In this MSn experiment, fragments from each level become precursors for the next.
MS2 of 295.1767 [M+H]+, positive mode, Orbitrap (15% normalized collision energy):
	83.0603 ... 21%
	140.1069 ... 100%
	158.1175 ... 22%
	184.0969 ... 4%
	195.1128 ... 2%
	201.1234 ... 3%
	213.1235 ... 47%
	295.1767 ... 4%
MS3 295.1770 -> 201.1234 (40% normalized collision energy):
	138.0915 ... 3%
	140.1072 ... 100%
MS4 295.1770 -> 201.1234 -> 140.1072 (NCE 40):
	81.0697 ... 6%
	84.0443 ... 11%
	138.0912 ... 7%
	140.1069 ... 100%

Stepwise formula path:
C14H23N4O3+ -(C5H6N2)-> C9H17N2O3+ -(CH3NO2)-> C8H14NO+
Top-ranked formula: C14H22N4O3. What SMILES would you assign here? Cc1[nH]ncc1CNC(=O)N1CCCCC1CCC(=O)O.
